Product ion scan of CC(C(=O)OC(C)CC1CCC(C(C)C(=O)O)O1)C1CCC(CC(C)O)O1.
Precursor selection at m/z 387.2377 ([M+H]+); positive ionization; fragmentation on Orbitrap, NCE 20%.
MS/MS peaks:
m/z | RA % | ion
93.0698 | 3.6 | C7H9+
111.0805 | 11.9 | C7H11O+
121.1012 | 9.5 | C9H13+
125.0596 | 3.7 | C7H9O2+
143.0704 | 41.4 | C7H11O3+
167.1069 | 78.7 | C10H15O2+
185.1176 | 100.0 | C10H17O3+
203.1282 | 32.3 | C10H19O4+
